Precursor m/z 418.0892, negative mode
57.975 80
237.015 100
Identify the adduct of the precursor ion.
[M-H]-
Neutral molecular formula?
C19H21N3O4S2
Formula, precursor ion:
C19H20N3O4S2-
Formula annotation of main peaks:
57.975 CNS-
Q: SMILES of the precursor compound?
COc1cccc(OC)c1C(=O)NC(=S)Nc1sc2c(c1C(N)=O)CCCC2
MS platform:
Orbitrap ID-X
CE:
30% (normalized)
